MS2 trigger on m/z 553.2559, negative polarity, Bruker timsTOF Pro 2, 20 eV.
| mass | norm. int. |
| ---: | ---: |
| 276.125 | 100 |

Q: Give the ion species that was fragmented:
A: [2M-H]-
Q: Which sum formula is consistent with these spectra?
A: C15H19NO4
Q: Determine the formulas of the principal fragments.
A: 276.125 C15H18NO4-
